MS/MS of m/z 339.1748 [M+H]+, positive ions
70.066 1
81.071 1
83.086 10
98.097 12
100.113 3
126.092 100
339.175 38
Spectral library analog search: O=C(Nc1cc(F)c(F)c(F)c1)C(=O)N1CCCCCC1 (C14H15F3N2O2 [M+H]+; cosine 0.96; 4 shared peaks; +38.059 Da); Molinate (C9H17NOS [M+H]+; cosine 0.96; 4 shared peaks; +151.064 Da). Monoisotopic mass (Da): 338.1664. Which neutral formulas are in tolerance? C7H22ClF3N10 (+1.7 ppm), C17H26N2O3S (+3.3 ppm), C9H22F4N6O3 (-4.2 ppm), C14H22N6O4 (-8.1 ppm); 42 CHNOPSFCl formulas within 10 ppm. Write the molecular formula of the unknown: C17H26N2O3S. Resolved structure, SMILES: O=C(NCCS(=O)(=O)CCc1ccccc1)N1CCCCCC1. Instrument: Bruker timsTOF Pro 2. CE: stepped 20/40/60 eV.
